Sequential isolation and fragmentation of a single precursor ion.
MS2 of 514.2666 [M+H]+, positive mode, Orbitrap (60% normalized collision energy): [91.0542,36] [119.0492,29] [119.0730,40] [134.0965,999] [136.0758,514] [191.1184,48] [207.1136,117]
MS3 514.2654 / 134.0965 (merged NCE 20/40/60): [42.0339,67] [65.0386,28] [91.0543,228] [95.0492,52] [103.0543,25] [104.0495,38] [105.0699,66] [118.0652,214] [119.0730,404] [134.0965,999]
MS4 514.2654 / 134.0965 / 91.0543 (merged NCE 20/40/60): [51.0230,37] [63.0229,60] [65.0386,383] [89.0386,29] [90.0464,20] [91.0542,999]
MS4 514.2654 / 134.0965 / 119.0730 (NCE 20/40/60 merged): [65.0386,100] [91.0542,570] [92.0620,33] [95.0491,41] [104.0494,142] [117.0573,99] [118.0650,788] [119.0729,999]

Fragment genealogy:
C26H36N5O6+, minus C17H24N4O6 gives C9H12N+, minus C2H5N gives C7H7+
C26H36N5O6+, minus C17H24N4O6 gives C9H12N+, minus CH3 gives C8H9N+
Q: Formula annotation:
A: C26H35N5O6
Q: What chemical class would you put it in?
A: Organic acids and derivatives > Carboxylic acids and derivatives > Amino acids, peptides, and analogues
Q: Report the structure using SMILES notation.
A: CC(NC(=O)C(N)Cc1ccc(O)cc1)C(=O)NCC(=O)N(C)C(Cc1ccccc1)C(=O)NCCO
Q: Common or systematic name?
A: DAMGO
